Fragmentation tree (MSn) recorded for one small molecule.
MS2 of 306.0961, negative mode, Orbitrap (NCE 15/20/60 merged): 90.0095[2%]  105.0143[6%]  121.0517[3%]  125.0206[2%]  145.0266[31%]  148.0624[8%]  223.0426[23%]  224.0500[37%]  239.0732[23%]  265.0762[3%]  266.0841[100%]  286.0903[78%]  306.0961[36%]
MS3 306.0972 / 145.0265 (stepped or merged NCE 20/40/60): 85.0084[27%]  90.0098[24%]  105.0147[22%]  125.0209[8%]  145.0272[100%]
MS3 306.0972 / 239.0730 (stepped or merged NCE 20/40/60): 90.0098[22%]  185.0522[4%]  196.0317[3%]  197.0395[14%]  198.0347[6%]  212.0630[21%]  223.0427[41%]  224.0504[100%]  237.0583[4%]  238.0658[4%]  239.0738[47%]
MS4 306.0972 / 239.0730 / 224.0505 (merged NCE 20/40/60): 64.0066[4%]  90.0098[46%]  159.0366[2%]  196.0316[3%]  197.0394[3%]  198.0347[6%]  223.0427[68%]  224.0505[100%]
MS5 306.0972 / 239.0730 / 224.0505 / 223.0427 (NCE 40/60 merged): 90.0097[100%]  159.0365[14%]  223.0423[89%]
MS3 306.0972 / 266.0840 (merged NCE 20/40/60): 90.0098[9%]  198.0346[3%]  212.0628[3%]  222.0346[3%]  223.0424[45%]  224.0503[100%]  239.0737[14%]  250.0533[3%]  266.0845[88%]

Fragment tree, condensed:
C14H11F3N5-, minus C7H7N5 gives C7H4F3-
C14H11F3N5-, minus F2H2 gives C14H9FN5-
Question: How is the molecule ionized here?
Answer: [M-H]-
Question: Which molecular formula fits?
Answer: C14H12F3N5
Question: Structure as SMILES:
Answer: Cn1ncc2c(NCCc3ccc(F)c(F)c3F)ncnc21
